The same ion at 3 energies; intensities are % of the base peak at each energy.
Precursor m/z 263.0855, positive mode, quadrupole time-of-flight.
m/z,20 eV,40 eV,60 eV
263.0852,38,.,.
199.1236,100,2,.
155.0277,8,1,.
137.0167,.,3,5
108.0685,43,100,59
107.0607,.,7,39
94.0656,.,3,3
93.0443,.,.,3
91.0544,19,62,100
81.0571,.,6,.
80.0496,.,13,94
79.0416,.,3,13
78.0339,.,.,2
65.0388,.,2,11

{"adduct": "[M+H]+", "formula": "C13H14N2O2S", "smiles": "Cc1ccncc1NS(=O)(=O)Cc1ccccc1"}
